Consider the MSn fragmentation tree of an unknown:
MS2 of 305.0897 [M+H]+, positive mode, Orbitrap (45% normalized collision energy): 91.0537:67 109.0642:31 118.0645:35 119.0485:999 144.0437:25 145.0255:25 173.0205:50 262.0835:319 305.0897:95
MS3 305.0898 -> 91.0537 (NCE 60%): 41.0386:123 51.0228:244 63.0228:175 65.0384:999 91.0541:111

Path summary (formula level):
C16H12F3N2O+ -(C9H5F3N2O)-> C7H7+
1. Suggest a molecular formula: C16H11F3N2O
2. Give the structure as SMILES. Cc1ccc(-c2nnc(-c3ccc(C(F)(F)F)cc3)o2)cc1
